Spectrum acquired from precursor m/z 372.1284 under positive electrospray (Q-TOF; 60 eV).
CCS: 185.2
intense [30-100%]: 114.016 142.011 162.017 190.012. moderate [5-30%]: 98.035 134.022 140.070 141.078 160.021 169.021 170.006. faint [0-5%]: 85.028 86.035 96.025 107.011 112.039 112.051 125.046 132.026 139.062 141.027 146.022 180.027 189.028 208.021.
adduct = [M+H]+
neutral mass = 371.1205
precursor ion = C15H17F3N5O3+
fragments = 190.012 C7H3F3NO2+, 162.017 C6H3F3NO+, 98.035 C3H4N3O+
formula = C15H16F3N5O3
rdbe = 9
groups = amide; pyridine; trifluoromethyl
smiles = CC(C)Oc1nc(C(F)(F)F)ccc1C(=O)N1CCn2c(n[nH]c2=O)C1
